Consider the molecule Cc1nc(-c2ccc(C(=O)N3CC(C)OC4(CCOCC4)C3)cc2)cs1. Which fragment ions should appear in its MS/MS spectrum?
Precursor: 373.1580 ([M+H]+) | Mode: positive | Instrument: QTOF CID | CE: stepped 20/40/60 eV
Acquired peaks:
big peaks (above 30% of base peak): m/z 202.0332 [C11H8NOS+] 373.1586 [C20H25N2O3S+] 174.0381 [C10H8NS+]
mid-size peaks (5-30%): m/z 133.0112
small peaks (below 5%): m/z 89.0392 [C7H5+] 355.1484 [C20H23N2O2S+]
